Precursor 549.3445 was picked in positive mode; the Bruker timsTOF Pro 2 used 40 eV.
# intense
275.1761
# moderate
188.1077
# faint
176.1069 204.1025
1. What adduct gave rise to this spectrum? [2M+H]+
2. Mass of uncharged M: 274.1681
3. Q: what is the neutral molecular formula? C16H22N2O2
4. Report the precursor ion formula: C32H45N4O4+
5. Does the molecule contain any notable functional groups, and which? amide, benzene ring, pyrrolidine
6. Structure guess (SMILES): CC(C)C(=O)NCc1ccc(C(=O)N2CCCC2)cc1
